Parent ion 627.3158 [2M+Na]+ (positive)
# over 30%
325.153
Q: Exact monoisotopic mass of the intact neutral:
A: 302.1630
Q: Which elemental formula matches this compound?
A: C17H22N2O3
Q: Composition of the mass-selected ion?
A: C34H44N4NaO6+
Q: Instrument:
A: Bruker timsTOF Pro 2
Q: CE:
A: 40 eV
Q: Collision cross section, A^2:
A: 252.5
